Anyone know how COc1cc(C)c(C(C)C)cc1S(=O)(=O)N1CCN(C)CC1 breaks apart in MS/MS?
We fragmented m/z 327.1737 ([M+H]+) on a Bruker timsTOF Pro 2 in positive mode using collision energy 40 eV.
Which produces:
70.065 18 [C4H8N+]
91.054 22 [C7H7+]
99.092 100 [C5H11N2+]
100.099 69 [C5H12N2+]
105.070 97 [C8H9+]
121.065 51 [C8H9O+]
133.102 44 [C10H13+]
179.108 28
Ion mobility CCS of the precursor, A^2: 180.0
